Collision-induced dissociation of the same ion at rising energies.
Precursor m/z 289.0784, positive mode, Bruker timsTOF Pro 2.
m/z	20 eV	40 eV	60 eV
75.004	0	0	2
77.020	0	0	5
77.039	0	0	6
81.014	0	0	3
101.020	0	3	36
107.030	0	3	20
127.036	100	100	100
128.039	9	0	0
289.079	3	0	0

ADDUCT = [M+H]+
FRAGMENTS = 127.036 C7H5F2+
FORMULA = C15H10F2N2O2
SMILES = Fc1ccc(COc2ccccc2-c2nnco2)cc1F
